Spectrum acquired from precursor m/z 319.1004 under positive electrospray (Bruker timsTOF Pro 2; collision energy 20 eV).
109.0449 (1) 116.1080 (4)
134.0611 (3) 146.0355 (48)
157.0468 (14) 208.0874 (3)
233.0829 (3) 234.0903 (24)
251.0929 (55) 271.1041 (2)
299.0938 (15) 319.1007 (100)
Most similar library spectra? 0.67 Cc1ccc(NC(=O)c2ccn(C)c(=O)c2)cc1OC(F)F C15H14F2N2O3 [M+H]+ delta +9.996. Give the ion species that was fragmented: [M+H]+. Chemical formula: C15H12F2N4O2. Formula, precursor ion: C15H13F2N4O2+. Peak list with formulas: 299.0938 C15H12FN4O2+; 251.0929 C14H11N4O+; 157.0468 C8H7F2O+. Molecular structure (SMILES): O=C(NCc1cccc(OC(F)F)c1)c1cnn2ncccc12.
